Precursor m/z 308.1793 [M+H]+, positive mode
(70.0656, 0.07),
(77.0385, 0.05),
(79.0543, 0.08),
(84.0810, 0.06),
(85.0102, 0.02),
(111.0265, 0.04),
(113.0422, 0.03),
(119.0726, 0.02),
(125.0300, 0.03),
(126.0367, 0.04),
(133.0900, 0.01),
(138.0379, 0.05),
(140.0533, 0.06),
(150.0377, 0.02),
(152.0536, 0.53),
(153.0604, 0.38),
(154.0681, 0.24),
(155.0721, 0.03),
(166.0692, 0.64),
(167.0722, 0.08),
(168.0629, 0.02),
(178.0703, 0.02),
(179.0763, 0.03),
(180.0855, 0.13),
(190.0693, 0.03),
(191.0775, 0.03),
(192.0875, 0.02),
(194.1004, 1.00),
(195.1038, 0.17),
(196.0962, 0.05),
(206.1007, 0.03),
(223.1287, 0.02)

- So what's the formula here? C16H25N3OS
- SMILES: CCC(N)C(=O)N1CCCC(c2nc3c(s2)CCCC3)C1
- Which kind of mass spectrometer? Bruker timsTOF Pro 2
- Energy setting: 60 eV
- CCS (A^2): 169.9
